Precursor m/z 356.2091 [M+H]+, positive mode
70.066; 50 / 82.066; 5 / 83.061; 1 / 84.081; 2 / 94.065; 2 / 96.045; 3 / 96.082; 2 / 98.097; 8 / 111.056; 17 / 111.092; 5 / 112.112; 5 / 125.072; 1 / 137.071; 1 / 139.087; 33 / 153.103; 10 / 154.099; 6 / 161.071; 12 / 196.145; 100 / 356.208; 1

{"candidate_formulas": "C19H25N5O2 (+2.8 ppm), C15H30FNO7 (+3.4 ppm), C13H27F2N5O4 (-3.6 ppm), C14H26ClN9 (+5.2 ppm); 33 CHNOPSFCl formulas within 10 ppm", "formula": "C19H25N5O2", "precursor_ion": "C19H26N5O2+", "rdbe": "10", "smiles": "CC(C)N1C(=O)NC2CN(Cc3nc4ccccc4c(=O)n3C)CCC21", "instrument": "Bruker timsTOF Pro 2", "collision_energy": "40 eV", "ccs": "182.2"}
